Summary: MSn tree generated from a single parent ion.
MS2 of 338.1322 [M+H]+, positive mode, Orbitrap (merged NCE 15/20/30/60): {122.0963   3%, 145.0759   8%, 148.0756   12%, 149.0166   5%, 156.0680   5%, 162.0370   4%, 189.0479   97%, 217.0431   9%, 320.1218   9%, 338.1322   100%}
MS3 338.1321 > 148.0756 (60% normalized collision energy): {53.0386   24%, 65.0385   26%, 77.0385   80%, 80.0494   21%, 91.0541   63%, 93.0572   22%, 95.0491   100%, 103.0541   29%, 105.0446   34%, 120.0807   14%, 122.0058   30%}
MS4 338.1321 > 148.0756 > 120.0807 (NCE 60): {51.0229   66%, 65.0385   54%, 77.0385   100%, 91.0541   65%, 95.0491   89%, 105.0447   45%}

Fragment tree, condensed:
C19H20N3OS+ -(C10H10N2S)-> C9H10NO+ -(CO)-> C8H10N+
1. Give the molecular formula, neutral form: C19H19N3OS
2. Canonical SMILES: c1ccc(Nc2nc(CC(=O)Nc3cccc(C)c3C)cs2)cc1
